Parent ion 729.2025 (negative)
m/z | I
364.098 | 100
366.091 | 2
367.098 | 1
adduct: [2M-H]-
formula: C19H16ClN5O
rdbe: 14
instrument: Bruker timsTOF Pro 2
collision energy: 20 eV
ccs: 254.3
